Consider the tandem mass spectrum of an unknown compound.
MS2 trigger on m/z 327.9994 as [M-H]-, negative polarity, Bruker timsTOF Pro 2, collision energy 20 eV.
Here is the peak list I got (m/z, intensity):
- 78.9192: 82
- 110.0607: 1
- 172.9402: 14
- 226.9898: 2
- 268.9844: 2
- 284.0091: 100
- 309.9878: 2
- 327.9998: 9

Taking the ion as [M-H]-, the neutral mass is 327.9994 + 1.0073 = 329.0067 Da.
The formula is C13H13BrFNO3 (+1.2 ppm, RDBE 7).
Fragment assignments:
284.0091 C12H12BrFNO-, loss of carbon dioxide (CO2)
172.9402 C6H3BrF-, loss of C7H9NO3
78.9192 Br-, loss of C13H12FNO3; bromide
Pretty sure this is 1-{[(5-bromo-2-fluorophenyl)methyl](methyl)carbamoyl}cyclopropane-1-carboxylic acid, C13H13BrFNO3, SMILES O=C(O)C1(C(=O)N(C)Cc2cc(Br)ccc2F)CC1.
